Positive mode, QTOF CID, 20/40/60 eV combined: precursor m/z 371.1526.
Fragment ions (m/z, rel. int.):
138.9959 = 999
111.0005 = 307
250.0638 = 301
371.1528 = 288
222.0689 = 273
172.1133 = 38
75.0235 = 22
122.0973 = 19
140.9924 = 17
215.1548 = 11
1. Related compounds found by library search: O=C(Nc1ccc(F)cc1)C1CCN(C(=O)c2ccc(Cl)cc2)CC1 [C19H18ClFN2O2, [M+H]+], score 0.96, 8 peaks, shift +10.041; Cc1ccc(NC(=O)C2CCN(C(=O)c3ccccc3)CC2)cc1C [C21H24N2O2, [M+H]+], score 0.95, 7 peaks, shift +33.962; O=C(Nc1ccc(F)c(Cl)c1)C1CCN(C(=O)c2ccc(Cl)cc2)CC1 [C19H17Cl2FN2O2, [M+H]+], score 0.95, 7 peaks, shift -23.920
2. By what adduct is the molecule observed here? [M+H]+
3. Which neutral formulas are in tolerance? C13H25Cl2FN6O (+0.6 ppm), C21H23ClN2O2 (+1.4 ppm), C15H25ClF2N2O4 (-4.8 ppm), C12H24F2N6OS2 (+8.7 ppm); 88 CHNOPSFCl formulas within 10 ppm
4. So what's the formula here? C21H23ClN2O2
5. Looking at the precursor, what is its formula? C21H24ClN2O2+
6. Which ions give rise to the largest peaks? 250.0638 C13H13ClNO2+; 222.0689 C12H13ClNO+; 172.1133 C12H14N+; 138.9959 C7H4ClO+; 111.0005 C6H4Cl+
7. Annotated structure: CCc1ccc(NC(=O)C2CCN(C(=O)c3ccc(Cl)cc3)CC2)cc1
